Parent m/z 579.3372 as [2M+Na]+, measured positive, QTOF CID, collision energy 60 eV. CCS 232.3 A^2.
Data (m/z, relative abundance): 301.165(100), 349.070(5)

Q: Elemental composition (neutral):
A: C14H22N4O2
